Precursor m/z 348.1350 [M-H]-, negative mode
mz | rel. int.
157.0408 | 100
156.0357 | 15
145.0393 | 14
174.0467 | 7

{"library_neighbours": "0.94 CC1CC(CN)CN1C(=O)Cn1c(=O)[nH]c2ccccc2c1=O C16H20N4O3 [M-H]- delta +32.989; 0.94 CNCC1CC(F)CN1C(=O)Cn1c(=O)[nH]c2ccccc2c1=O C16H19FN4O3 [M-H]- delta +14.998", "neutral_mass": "349.1426", "candidate_formulas": "C20H19N3O3 (-1.0 ppm), C14H24ClF4NO2 (-2.6 ppm), C20H22ClF2N (+4.0 ppm), C16H15N9O (+6.6 ppm), C16H25ClFNO4 (-9.6 ppm); 63 CHNOPSFCl formulas within 10 ppm", "formula": "C20H19N3O3", "smiles": "CC1c2ccccc2CCN1C(=O)Cn1c(=O)[nH]c2ccccc2c1=O", "instrument": "Bruker timsTOF Pro 2", "collision_energy": "60 eV", "ccs": "180.3"}
